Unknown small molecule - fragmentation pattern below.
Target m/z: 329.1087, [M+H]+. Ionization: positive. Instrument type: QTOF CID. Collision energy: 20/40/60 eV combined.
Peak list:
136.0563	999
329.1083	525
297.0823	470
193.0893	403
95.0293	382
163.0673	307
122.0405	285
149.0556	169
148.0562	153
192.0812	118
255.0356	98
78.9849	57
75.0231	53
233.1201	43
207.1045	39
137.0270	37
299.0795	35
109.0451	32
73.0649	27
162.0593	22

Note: [M+H]+ assumed; M = 329.1087 - 1.0073 = 328.1014 Da.
71 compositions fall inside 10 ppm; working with C13H17FN4O3S (+2.7 ppm; RDBE 7).
Observed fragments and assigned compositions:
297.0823 C12H14FN4O2S+, loss of methanol (CH4O)
255.0356 C9H8FN4O2S+, loss of C4H10O
137.0270 C4H9O3S+, loss of C9H9FN4
109.0451 C7H6F+, loss of C6H12N4O3S; fluorobenzyl
95.0293 C6H4F+, loss of C7H14N4O3S
78.9849 CH3O2S+, loss of C12H15FN4O
75.0231 C6H3+, loss of C7H15FN4O3S
Bond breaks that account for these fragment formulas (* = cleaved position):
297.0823 *C(C)CS(=O)(=O)Nc1nnn(-c2ccc(F)cc2)c1C
255.0356 *S(=O)(=O)Nc1nnn(-c2ccc(F)cc2)c1C
137.0270 *S(=O)(=O)CC(C)OC
95.0293 *c1ccc(F)cc1
The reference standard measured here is N-[1-(4-fluorophenyl)-5-methyl-1H-1,2,3-triazol-4-yl]-2-methoxypropane-1-sulfonamide, C13H17FN4O3S, COC(C)CS(=O)(=O)Nc1nnn(-c2ccc(F)cc2)c1C.
